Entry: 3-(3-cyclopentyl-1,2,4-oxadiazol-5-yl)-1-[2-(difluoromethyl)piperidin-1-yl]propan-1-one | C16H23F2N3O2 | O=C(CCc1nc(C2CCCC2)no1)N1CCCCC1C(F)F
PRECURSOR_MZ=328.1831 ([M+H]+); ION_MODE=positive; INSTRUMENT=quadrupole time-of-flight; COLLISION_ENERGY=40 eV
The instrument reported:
m/z	INTENSITY	label
83.0610	0.12	C4H7N2+
94.0656	0.09	C6H8N+
100.0398	0.12
111.0923	0.06	C6H11N2+
125.0354	0.21	C5H5N2O2+
134.0779	0.14	C6H10F2N+
136.0938	1.00	C6H12F2N+
137.0713	0.43	C7H9N2O+
162.0730	0.24	C7H10F2NO+
165.0662	0.62	C8H9N2O2+
190.1045	0.49	C9H14F2NO+
218.0994	0.54
CCS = 176.9
